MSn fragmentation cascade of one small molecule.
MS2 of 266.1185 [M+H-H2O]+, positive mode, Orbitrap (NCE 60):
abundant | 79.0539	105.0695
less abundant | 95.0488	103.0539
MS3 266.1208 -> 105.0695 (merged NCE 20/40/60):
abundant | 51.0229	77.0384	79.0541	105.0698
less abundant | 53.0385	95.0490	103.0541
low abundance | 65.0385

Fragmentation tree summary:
C14H17FNO3+ -(C6H8FNO3)-> C8H9+
Neutral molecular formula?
C14H18FNO4
SMILES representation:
CC(C)(C)OC(=O)NC(CC(=O)O)c1ccc(F)cc1
